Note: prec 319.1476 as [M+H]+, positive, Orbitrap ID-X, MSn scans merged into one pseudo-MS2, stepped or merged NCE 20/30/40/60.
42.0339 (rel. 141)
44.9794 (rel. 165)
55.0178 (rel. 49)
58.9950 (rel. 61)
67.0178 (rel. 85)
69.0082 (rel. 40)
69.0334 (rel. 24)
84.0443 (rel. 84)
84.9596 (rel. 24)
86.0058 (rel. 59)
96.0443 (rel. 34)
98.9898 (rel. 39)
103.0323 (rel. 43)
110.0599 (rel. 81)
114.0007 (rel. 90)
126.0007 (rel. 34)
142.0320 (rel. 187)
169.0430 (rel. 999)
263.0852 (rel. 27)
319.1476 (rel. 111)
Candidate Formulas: C17H22N2O2S (+0.4 ppm), C16H24ClFO3 (+1.6 ppm), C25H18 (-1.7 ppm); 24 CHNOPSFCl formulas within 5 ppm
Formula: C17H22N2O2S
Groups: thioether, benzene ring, pyrimidine
Smiles: Cc1cc(=O)nc(SCCOc2ccc(C(C)(C)C)cc2)[nH]1
